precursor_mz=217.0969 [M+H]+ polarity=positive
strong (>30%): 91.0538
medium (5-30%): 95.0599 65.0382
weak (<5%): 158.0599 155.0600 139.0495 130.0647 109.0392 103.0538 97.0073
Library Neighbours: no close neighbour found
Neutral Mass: 216.0899
Formula: C12H12N2O2
Fragments: 95.0599 C5H7N2+; 91.0538 C7H7+
Rdbe: 8
Groups: carboxylic acid, benzene ring, pyrazole
Smiles: Cn1ncc(C(=O)O)c1Cc1ccccc1
Instrument: Orbitrap ID-X
Collision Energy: NCE 60%
